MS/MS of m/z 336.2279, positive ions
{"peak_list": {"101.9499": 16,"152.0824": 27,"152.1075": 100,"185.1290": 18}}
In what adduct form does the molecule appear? [M+H]+. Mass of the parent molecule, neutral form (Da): 335.2209. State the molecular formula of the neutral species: C18H29N3O3. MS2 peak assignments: 185.1290 C9H17N2O2+, 152.1075 C9H14NO+. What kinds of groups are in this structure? amide; secondary amine; piperidine; piperazine; pyrrolidine. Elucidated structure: O=C(CC1CC2CCC(C1)N2)N1CCN(C(=O)C2CCCO2)CC1. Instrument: Orbitrap ID-X. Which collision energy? NCE 45.
